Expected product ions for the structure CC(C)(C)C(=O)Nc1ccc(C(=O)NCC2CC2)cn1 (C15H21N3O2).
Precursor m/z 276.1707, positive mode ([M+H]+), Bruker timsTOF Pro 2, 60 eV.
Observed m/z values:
138.067	76	C6H8N3O+
121.040	99	C6H5N2O+
103.030	27	C6H3N2+
95.060	23	C5H7N2+
94.052	89	C5H6N2+
93.045	100	C5H5N2+
78.034	79	C5H4N+
66.034	42	C4H4N+
